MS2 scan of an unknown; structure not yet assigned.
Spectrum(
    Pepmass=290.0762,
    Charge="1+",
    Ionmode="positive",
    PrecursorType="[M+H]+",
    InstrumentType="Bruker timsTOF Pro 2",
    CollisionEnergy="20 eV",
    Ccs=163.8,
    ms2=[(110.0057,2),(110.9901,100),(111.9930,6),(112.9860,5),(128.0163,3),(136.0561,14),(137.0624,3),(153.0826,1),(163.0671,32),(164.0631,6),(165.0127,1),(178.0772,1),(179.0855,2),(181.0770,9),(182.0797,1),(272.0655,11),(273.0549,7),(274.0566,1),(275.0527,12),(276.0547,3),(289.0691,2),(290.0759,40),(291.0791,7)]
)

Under [M+H]+, neutral M equals 290.0762 - 1.0073 = 289.0689 Da.
Candidates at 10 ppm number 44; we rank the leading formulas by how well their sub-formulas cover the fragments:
C11H13F2N3O2S -2.5 ppm, 90%
C14H12FN3OS +1.4 ppm, 89%
C12H17FNO2PS -4.3 ppm, 89%
Both C14H12FN3OS and C11H13F2N3O2S annotate the same product ions, yet the formula is C14H12FN3OS (+1.4 ppm, RDBE 10).
Taking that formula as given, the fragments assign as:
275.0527 C13H10FN3OS+, loss of a methyl radical (CH3)
272.0655 C14H11FN3S+, loss of water (H2O)
164.0631 C8H7FN3+, loss of C6H6OS
136.0561 C8H7FN+, loss of C6H6N2OS
Fragment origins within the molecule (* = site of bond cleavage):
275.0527 *c1cc(F)ccc1NCc1noc(-c2cccs2)n1
136.0561 *CNc1ccc(F)cc1C
We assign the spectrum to 4-fluoro-2-methyl-N-{[5-(thiophen-2-yl)-1,2,4-oxadiazol-3-yl]methyl}aniline, formula C14H12FN3OS, SMILES c1(CNc2ccc(F)cc2C)noc(-c2cccs2)n1.
